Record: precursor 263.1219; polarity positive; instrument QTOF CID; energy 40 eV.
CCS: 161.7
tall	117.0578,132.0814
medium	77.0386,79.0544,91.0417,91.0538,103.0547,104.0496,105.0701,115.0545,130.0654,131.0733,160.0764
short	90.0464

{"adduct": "[M+H]+", "neutral_mass": "262.1140", "fragments": "160.0764 C10H10NO+, 132.0814 C9H10N+, 117.0578 C8H7N+", "formula": "C14H18N2OS", "rdbe": "7", "groups": "amide; aniline nitrogen; thioether; benzene ring", "smiles": "C=CCNc1cccc(C(=O)N2CCSCC2)c1"}
